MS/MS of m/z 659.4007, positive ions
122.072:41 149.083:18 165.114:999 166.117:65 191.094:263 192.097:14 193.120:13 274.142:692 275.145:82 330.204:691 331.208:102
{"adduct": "[2M+H]+", "neutral_mass": "329.1964", "formula": "C16H23N7O", "precursor_ion": "C32H47N14O2+", "fragments": "330.204 C16H24N7O+, 274.142 C12H16N7O+, 165.114 C8H13N4+", "smiles": "CC(C)(C)n1cc(NC(=O)N2CCN(c3ncccn3)CC2)cn1", "instrument": "Bruker timsTOF Pro 2", "collision_energy": "40 eV", "ccs": "267.0"}
